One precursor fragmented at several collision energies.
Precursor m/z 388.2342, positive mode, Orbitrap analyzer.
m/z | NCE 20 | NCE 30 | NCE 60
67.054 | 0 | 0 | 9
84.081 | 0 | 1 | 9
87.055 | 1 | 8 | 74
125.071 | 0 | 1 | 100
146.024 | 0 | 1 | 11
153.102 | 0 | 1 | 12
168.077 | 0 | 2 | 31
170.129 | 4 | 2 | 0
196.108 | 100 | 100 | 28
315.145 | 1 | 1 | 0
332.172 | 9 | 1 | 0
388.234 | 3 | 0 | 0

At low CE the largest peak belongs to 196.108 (C9H14N3O2+); by high CE, 125.071 (C6H9N2O+) is largest.
What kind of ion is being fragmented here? [M+H]+. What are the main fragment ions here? 196.108 C9H14N3O2+; 168.077 C7H10N3O2+; 153.102 C8H13N2O+; 146.024 C8H4NO2+; 125.071 C6H9N2O+; 87.055 C3H7N2O+. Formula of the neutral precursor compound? C20H29N5O3. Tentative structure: CC(C)(C)NC(=O)c1cccc(NC(=O)N2CCC(N3CCNC3=O)CC2)c1.
